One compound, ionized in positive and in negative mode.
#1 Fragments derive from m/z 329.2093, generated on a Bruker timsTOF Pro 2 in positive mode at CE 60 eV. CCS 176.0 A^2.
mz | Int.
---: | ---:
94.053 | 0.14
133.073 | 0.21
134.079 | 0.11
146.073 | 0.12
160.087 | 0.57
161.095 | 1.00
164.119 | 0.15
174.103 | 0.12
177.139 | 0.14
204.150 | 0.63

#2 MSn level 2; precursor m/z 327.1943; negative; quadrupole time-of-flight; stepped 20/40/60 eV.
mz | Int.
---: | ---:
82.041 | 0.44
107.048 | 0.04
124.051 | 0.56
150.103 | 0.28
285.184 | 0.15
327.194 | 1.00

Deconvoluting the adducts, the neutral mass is 328.2020 from 329.2093 as [M+H]+, 328.2016 from 327.1943 as [M-H]-.
1. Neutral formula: C17H24N6O
2. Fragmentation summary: from the [M+H]+ precursor, 204.150 C12H18N3+; 177.139 C11H17N2+; 164.119 C9H14N3+; 160.087 C9H10N3+; 94.053 C5H6N2+
3. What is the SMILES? CCCCc1cc(N2CCC(n3ccc(NC(C)=O)n3)C2)ncn1
